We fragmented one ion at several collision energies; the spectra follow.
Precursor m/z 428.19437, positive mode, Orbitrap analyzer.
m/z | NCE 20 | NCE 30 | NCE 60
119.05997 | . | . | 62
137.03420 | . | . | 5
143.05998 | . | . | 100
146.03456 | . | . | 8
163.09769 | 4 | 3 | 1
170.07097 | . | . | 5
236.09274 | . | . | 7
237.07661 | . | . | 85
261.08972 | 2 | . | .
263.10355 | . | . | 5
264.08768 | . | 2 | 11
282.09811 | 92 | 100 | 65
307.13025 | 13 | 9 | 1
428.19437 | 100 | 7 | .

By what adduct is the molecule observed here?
[M+H]+
Which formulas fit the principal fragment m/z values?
307.13025 C16H15N6O+, 264.08768 C14H10N5O+
Molecular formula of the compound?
C22H21N9O
Report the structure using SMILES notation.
O=C(c1cn(-c2cc(Nc3ccccc3)ncn2)cn1)N1CCN(c2ncccn2)CC1
Chemical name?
N-PHENYL-6-{4-[4-(PYRIMIDIN-2-YL)PIPERAZINE-1-CARBONYL]-1H-IMIDAZOL-1-YL}PYRIMIDIN-4-AMINE
